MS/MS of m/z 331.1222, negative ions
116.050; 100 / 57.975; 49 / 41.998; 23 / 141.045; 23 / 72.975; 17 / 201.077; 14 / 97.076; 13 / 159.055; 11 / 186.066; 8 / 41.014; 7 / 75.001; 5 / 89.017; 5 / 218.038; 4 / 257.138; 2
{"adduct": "[M-H]-", "neutral_mass": "332.1307", "formula": "C16H20N4O2S", "smiles": "CC(C)(C)NC(=O)CSc1nc(=O)c(-c2ccccc2)c(N)[nH]1", "instrument": "Orbitrap ID-X", "collision_energy": "NCE 60%"}
